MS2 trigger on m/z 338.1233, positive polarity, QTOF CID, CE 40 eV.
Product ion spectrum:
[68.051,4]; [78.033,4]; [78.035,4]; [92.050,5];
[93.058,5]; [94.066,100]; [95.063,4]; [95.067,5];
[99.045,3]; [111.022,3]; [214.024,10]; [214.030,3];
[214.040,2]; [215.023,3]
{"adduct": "[M+H]+", "precursor_ion": "C15H15F3N5O+", "fragments": "214.024 C8H3F3N3O+; 92.050 C6H6N+; 68.051 C4H6N+", "formula": "C15H14F3N5O", "rdbe": "10", "groups": "amide; pyrazole; pyrimidine; trifluoromethyl", "name": "N-methyl-N-[(1-methyl-1H-pyrrol-2-yl)methyl]-7-(trifluoromethyl)pyrazolo[1,5-a]pyrimidine-2-carboxamide", "smiles": "CN(Cc1cccn1C)C(=O)c1cc2nccc(C(F)(F)F)n2n1"}
